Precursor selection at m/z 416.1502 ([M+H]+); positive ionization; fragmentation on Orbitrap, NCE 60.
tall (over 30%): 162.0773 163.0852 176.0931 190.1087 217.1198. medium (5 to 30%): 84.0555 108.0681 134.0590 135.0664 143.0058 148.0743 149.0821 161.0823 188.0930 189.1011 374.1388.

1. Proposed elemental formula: C18H21N7O3S
2. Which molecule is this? N-{4-[(4-{3-METHYL-[1,2,4]TRIAZOLO[4,3-B]PYRIDAZIN-7-YL}PIPERAZIN-1-YL)SULFONYL]PHENYL}ACETAMIDE
3. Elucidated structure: CC(=O)Nc1ccc(S(=O)(=O)N2CCN(c3cnn4c(C)nnc4c3)CC2)cc1
